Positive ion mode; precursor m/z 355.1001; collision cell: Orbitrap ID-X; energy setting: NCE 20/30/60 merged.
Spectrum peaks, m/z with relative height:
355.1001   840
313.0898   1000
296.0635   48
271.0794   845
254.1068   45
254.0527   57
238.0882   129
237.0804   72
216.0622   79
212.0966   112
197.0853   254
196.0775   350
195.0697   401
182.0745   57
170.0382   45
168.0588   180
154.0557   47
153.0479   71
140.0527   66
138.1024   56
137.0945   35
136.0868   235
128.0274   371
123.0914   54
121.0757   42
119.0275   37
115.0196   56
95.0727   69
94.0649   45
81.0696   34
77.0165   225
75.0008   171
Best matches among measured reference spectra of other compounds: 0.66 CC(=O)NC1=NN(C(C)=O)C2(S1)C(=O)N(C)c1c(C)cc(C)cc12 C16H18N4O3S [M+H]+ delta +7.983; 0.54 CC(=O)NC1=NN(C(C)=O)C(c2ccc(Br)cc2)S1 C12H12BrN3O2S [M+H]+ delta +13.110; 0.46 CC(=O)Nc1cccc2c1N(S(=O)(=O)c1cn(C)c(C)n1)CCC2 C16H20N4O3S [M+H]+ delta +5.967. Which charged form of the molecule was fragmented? [M+H]+. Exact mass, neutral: 354.0933. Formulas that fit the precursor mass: C13H18N6O2S2 (-1.2 ppm), C19H16FN2O2P (-1.5 ppm), C22H20Cl2 (-3.9 ppm), C14H21Cl2FN2O3 (+4.2 ppm), C21H19FS2 (+4.5 ppm); 61 CHNOPSFCl formulas within 5 ppm. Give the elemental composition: C13H18N6O2S2. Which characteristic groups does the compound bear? amide. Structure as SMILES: CC(=O)Nc1nnc(CCCCCc2nnc(NC(C)=O)s2)s1. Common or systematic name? N-(5-{5-[5-(acetylamino)-1,3,4-thiadiazol-2-yl]pentyl}-1,3,4-thiadiazol-2-yl)acetamide.
